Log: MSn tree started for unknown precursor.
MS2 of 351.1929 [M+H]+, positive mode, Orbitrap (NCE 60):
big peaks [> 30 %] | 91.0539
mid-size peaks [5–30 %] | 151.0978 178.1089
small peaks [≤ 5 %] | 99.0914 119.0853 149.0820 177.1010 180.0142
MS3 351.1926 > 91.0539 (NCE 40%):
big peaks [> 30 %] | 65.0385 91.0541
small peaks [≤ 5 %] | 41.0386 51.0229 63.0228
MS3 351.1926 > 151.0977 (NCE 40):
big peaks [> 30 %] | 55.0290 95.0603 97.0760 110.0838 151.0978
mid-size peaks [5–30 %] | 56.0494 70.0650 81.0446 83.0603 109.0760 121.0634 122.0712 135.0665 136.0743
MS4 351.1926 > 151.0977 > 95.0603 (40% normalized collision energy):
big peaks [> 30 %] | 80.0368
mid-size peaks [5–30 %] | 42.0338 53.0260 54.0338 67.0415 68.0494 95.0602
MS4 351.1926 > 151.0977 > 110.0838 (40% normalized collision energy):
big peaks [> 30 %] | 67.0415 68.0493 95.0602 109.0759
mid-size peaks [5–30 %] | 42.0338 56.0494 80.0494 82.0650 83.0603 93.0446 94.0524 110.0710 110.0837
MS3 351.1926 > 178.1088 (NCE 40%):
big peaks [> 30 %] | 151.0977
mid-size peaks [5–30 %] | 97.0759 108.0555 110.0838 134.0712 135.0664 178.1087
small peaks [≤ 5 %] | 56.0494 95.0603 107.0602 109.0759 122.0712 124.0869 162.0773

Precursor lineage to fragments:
C19H23N6O+ -(C12H16N6O)-> C7H7+
formula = C19H22N6O
smiles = C(=O)(Nc1cnn(-c2ncc(N(C)C)cn2)c1)C(CC)c1ccccc1
